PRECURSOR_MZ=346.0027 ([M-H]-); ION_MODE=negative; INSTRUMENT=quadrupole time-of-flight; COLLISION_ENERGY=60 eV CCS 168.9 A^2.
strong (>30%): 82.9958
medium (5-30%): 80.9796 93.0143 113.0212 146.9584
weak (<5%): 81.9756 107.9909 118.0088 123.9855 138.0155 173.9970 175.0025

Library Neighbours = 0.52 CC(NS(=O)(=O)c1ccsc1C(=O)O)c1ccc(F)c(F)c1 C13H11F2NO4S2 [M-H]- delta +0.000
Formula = C13H11F2NO4S2
Smiles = COC(=O)C(NS(=O)(=O)c1cccs1)c1cc(F)ccc1F
